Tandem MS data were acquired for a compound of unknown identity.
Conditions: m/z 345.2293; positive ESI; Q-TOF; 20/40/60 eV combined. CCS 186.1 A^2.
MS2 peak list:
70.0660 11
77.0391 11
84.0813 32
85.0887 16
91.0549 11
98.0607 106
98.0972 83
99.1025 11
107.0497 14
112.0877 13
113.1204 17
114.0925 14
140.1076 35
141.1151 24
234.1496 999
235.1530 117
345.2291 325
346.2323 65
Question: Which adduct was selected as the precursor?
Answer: [M+H]+
Question: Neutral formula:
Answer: C19H28N4O2
Question: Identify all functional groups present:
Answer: tertiary amine; benzene ring; morpholine
Question: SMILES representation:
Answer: n1nc(C)n(CC)c1CN1CC(COc2ccccc2)OC(C)(C)C1
